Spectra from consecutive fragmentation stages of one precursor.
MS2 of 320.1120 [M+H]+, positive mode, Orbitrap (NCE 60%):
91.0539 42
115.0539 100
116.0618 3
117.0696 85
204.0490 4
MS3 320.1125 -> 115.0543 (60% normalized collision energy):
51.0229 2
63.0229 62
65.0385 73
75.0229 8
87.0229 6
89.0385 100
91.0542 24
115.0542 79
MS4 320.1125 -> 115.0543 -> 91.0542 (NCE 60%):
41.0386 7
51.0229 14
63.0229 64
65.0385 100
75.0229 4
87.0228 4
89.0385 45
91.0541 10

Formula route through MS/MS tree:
C15H13F3N5+ -(C6H6F3N5)-> C9H7+ -(C2)-> C7H7+
1. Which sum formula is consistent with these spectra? C15H12F3N5
2. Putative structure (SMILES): FC(F)(F)c1cc(NCC2Cc3ccccc32)n2ncnc2n1
